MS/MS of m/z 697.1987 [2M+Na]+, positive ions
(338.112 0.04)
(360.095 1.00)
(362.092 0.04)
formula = C16H14F3N3O2
precursor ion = C32H28F6N6NaO4+
instrument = Bruker timsTOF Pro 2
collision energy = stepped 20/40/60 eV
ccs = 237.2
